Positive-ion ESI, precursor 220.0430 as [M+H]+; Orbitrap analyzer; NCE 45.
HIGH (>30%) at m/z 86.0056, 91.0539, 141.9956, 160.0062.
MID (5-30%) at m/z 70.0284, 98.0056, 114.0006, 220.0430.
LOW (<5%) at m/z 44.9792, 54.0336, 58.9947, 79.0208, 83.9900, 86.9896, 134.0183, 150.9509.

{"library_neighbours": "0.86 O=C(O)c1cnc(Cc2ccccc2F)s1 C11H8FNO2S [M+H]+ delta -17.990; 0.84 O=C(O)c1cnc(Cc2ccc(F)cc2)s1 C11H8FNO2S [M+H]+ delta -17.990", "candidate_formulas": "C9H3F2N5 (+0.3 ppm), C11H9NO2S (+1.5 ppm), C6H12F3NS2 (-2.8 ppm); 6 CHNOPSFCl formulas within 5 ppm", "formula": "C11H9NO2S", "fragments": "141.9956 C5H4NO2S+, 91.0539 C7H7+, 86.0056 C3H4NS+", "neutral_losses": "C6H6 (benzene) to 141.9956", "diagnostic_ions": "91.0539 = benzyl/tropylium", "smiles": "O=C(O)c1cnc(Cc2ccccc2)s1"}
